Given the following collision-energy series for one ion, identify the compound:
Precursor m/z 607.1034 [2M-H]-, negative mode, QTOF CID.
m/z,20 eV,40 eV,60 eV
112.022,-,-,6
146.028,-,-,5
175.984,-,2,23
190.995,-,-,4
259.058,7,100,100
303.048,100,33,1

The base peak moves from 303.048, C11H15N2O4S2-, at the lowest energy to 259.058, C10H15N2O2S2-, at the highest.
- Peak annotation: 303.048 C11H15N2O4S2-; 259.058 C10H15N2O2S2-; 175.984 C5H6NO2S2-
- Molecular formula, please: C11H16N2O4S2
- Compound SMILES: Cc1nc(C)c(S(=O)(=O)N2CC(C)C(C(=O)O)C2)s1
